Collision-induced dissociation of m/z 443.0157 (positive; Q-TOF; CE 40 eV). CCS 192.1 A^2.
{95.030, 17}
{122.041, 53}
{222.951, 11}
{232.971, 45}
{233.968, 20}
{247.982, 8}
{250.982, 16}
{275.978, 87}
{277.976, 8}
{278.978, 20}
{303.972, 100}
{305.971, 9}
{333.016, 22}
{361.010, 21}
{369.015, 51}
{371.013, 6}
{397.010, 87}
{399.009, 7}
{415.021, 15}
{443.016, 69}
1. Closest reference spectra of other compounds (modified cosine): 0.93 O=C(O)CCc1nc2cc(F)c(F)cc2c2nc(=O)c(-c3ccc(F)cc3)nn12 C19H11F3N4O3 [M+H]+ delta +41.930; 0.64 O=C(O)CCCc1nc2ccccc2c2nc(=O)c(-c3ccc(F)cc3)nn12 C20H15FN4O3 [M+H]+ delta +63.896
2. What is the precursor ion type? [M+H]+
3. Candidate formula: C19H12BrFN4O3
4. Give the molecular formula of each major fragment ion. 415.021 C18H13BrFN4O2+; 397.010 C18H11BrFN4O+; 369.015 C17H11BrFN4+; 95.030 C6H4F+
5. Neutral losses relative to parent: CO (carbon monoxide) to 415.021, CH2O2 (formic acid (or H2O + CO)) to 397.010
6. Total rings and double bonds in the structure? 15
7. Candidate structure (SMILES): O=C(O)CCc1nc2ccc(Br)cc2c2nc(=O)c(-c3ccc(F)cc3)nn12
